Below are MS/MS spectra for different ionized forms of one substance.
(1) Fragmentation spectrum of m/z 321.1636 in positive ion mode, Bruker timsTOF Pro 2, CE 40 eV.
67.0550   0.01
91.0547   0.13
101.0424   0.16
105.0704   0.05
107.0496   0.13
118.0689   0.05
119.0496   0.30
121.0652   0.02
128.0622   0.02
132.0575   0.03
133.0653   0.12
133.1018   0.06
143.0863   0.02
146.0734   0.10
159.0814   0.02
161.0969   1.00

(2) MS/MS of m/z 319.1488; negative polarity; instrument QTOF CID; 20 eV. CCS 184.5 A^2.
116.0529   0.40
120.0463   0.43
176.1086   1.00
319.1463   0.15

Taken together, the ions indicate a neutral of 320.1563 from 321.1636 as [M+H]+, 320.1561 from 319.1488 as [M-H]-.
{"formula": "C17H24N2O2S", "fragments": "from the [M-H]- precursor, 176.1086 C11H14NO-; 120.0463 C7H6NO-; 116.0529 C5H10NS-", "smiles": "CC1(C)CC(NC(=O)NC2CCSCC2)c2ccccc2O1"}
